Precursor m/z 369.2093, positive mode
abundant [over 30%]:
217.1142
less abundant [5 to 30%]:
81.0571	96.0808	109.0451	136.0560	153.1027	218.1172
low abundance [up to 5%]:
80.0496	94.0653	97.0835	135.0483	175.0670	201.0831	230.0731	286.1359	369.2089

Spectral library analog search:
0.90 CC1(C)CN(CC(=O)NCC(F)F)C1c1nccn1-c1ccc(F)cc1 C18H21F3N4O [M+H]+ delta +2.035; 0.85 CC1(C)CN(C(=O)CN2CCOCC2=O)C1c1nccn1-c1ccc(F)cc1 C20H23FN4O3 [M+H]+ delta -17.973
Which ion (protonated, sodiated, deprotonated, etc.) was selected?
[M+H]+
Candidate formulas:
C18H26F2N4O2 (-1.0 ppm), C21H25FN4O (+2.1 ppm), C10H25FN10O4 (-6.5 ppm); 48 CHNOPSFCl formulas within 10 ppm
Formula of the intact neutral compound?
C21H25FN4O
IHD?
11
Output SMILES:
C#CCCN(C)CC(=O)N1CC(C)(C)C1c1nccn1-c1ccc(F)cc1
Instrument:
Bruker timsTOF Pro 2
CE:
stepped 20/40/60 eV
Collision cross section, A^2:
184.8
